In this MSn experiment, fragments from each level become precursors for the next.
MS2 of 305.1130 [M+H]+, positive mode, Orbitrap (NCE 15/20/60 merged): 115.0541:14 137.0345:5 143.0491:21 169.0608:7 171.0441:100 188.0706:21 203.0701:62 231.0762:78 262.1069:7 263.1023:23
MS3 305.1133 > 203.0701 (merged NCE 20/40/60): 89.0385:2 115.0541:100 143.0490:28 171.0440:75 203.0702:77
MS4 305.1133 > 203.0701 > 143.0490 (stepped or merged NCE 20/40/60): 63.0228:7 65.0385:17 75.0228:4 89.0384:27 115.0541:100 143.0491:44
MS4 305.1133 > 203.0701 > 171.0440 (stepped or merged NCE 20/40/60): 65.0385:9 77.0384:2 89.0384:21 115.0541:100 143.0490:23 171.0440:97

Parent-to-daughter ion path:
C15H17N2O5+ -(C3H6N2O2)-> C12H11O3+ -(C2H4O2)-> C10H7O+
C15H17N2O5+ -(C3H6N2O2)-> C12H11O3+ -(CH4O)-> C11H7O2+
1. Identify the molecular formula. C15H16N2O5
2. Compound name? (Chimeric precursor selection)
3. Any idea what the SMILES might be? COC(=O)C1C2c3ccccc3OC1(C)NC(=O)N2C(C)=O
